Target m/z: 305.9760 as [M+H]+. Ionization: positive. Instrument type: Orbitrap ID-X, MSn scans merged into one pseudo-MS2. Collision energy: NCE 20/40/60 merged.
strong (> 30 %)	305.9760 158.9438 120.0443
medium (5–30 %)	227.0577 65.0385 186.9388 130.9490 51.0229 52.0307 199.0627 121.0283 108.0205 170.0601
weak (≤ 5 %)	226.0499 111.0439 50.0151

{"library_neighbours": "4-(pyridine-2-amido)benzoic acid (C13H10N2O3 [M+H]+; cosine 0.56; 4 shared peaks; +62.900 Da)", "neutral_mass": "304.9688", "formula": "C13H8BrNO3", "fragments": "227.0577 C13H9NO3+, 226.0499 C13H8NO3+, 199.0627 C12H9NO2+, 65.0385 C5H5+", "smiles": "n1c(-c2ccc(O)cc2)oc2c(Br)cc(O)cc12"}
